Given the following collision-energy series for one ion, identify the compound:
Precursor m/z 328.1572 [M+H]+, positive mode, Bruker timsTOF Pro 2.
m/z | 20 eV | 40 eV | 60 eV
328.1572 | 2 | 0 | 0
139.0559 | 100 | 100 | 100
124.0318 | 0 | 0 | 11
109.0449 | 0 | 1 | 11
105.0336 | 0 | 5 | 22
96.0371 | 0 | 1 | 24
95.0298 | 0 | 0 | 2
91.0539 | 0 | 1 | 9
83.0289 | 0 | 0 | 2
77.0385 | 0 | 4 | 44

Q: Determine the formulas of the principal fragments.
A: 139.0559 C8H8FO+, 109.0449 C7H6F+, 105.0336 C7H5O+, 96.0371 C6H5F+, 77.0385 C6H5+
Q: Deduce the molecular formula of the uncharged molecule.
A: C17H18FN5O
Q: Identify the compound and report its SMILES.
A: COc1ccc(CN2CCN(c3nccnc3C#N)CC2)cc1F
Q: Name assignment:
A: 3-{4-[(3-fluoro-4-methoxyphenyl)methyl]piperazin-1-yl}pyrazine-2-carbonitrile
